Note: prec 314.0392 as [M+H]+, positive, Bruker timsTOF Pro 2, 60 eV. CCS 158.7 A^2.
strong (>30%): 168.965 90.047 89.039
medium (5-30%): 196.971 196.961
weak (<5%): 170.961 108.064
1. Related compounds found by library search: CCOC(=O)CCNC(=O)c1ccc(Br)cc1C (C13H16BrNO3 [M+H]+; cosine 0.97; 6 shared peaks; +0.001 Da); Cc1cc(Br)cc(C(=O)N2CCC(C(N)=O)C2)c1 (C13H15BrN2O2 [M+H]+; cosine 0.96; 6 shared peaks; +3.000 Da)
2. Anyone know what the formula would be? C13H16BrNO3
3. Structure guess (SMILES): Cc1ccc(Br)c(C(=O)N2CC(O)CC2CO)c1
4. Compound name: (3R,5S)-1-(2-bromo-5-methylbenzoyl)-5-(hydroxymethyl)pyrrolidin-3-ol
